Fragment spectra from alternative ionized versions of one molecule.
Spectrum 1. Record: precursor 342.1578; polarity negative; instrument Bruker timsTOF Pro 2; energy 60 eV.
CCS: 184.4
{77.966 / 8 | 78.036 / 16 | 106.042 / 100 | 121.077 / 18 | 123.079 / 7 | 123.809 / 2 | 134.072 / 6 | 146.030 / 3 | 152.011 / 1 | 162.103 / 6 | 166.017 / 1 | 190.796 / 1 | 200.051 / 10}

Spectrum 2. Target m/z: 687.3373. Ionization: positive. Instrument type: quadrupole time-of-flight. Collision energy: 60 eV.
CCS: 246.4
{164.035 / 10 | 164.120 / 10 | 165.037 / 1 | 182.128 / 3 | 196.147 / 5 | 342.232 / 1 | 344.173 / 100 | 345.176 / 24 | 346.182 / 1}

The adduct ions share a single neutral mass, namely 343.1651 from 342.1578 as [M-H]-, 343.1650 from 687.3373 as [2M+H]+.
{"formula": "C17H21N5O3", "fragments": "from the [2M+H]+ precursor, 344.173 C17H22N5O3+, 164.035 C8H6NO3+", "smiles": "Cc1cccc([N+](=O)[O-])c1C(=O)NC1CCc2nnc(C(C)C)n2C1"}
